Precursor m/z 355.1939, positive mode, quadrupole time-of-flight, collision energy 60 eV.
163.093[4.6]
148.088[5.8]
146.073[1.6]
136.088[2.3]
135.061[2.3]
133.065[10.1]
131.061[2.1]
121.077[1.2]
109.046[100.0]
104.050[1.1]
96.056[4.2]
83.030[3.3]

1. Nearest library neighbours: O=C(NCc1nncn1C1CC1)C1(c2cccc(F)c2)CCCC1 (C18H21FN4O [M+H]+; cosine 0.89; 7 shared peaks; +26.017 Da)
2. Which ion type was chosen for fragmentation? [M+H]+
3. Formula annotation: C20H23FN4O
4. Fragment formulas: 163.093 C11H12F+; 133.065 C9H9O+; 109.046 C7H6F+
5. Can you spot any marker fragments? 109.046 = fluorobenzyl
6. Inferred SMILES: Nc1ccc(C2CCCN2C(=O)C2(c3ccccc3F)CCCC2)nn1
